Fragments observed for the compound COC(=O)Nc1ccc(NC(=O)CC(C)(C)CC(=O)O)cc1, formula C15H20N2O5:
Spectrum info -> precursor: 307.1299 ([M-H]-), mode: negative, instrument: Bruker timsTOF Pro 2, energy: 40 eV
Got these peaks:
231.114 100 C13H15N2O2-
133.041 77 C7H5N2O-
106.054 15 C6H6N2-
165.067 15 C8H9N2O2-
204.128 10 C12H16N2O-
105.046 9 C6H5N2-
263.140 7 C14H19N2O3-
97.066 7 C6H9O-
173.036 3 C9H5N2O2-
159.020 3 C8H3N2O2-
CCS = 179.5
